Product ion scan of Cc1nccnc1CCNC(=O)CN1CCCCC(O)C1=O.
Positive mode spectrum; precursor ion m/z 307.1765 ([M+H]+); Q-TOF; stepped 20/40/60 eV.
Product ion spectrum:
70.066	5
85.066	9
96.081	2
114.092	53
121.077	4
142.087	45
169.098	3
170.082	100
289.166	6
307.177	8
